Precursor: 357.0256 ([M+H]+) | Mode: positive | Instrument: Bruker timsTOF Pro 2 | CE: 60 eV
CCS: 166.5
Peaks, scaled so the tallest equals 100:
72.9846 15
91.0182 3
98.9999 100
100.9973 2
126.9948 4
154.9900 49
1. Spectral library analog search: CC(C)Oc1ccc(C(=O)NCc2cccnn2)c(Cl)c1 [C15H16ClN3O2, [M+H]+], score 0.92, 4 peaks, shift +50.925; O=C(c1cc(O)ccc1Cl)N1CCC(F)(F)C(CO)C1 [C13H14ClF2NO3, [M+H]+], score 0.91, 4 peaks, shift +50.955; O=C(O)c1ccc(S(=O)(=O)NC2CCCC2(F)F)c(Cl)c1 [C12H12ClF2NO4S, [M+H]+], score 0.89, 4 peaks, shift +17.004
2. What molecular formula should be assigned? C15H8ClF3N2O3
3. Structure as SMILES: O(c1ccccc1-c1noc(-c2cccc(Cl)c2O)n1)C(F)(F)F
